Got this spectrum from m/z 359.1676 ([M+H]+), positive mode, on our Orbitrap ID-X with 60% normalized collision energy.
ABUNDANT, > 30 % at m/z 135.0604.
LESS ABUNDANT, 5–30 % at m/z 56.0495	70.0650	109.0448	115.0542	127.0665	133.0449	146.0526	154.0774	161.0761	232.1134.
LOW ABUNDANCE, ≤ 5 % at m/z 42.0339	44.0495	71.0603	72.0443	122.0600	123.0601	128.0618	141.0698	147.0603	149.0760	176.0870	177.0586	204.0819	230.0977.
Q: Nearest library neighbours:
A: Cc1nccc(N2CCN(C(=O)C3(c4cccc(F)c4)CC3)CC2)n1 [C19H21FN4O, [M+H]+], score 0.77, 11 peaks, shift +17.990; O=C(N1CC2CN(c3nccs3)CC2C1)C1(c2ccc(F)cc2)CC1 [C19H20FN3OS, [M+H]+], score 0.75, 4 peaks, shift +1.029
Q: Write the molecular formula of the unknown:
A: C19H20F2N4O
Q: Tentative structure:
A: Cc1ncnc(N2CCN(C(=O)C3(c4ccc(F)cc4)CC3)CC2)c1F
